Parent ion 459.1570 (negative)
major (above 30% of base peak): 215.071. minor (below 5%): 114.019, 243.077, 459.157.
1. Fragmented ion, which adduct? [M-H]-
2. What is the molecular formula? C26H24N2O6
3. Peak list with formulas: 215.071 C13H11O3-
4. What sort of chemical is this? Carboxylic acids and derivatives
5. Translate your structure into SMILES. Cc1c(OCC(=O)NC(Cc2c[nH]c3ccccc23)C(=O)O)ccc2c3c(c(=O)oc12)CCC3
6. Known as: EiM07-17170
7. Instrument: Orbitrap ID-X
8. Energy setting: NCE 20%
